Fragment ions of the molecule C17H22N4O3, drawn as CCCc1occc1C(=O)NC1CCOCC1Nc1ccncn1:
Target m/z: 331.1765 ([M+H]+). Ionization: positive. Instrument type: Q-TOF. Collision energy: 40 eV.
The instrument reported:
High (over 30%)	137.0605 [C8H9O2+]
Mid (5 to 30%)	81.0701 [C6H9+]	83.0495 [C5H7O+]	96.0562 [C4H6N3+]	108.0563 [C5H6N3+]	109.0289 [C6H5O2+]	150.0669 [C7H8N3O+]	178.0982 [C9H12N3O+]
